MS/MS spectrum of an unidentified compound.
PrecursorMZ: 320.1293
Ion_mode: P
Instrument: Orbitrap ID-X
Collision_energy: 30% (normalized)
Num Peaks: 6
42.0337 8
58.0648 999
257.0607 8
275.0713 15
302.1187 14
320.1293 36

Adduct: [M+H]+
Formula: C15H20F3NOS
Smiles: CN(C)CC1CSCCC1(O)c1ccc(C(F)(F)F)cc1
